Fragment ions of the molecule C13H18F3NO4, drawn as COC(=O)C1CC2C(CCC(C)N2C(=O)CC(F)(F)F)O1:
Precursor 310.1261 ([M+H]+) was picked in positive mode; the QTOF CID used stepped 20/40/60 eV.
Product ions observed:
Tall	123.0814,150.0920,182.1186,250.1061,310.1270
Medium	81.0345,95.0868,105.0705,122.0973,133.0657,140.1077,165.0914,183.1021,200.1293,232.0952,292.1150
CCS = 156.9
